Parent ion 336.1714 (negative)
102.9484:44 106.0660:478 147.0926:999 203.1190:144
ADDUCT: [M-H]-
FORMULA: C20H23N3O2
GROUPS: amide; urea; benzene ring
SMILES: c1ccc(NC(=O)Nc2ccc3c(c2)N(C(=O)CC)CCC3)cc1C
INSTRUMENT: Orbitrap ID-X
COLLISION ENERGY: NCE 60
